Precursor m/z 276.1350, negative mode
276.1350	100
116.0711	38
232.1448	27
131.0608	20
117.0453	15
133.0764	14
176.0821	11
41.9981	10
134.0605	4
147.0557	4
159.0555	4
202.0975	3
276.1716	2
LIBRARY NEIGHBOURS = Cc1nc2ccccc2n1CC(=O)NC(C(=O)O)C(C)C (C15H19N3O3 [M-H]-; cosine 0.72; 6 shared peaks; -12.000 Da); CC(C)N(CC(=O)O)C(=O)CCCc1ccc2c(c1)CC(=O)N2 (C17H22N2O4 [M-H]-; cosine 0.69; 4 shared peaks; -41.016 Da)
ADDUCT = [M-H]-
FORMULA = C14H19N3O3
DIAGNOSTIC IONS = 41.9981 = cyanate
SMILES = O=C(O)CCCCNC(=O)C1CCc2ncncc2C1
INSTRUMENT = Orbitrap ID-X
COLLISION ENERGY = stepped or merged NCE 20/30/45/60
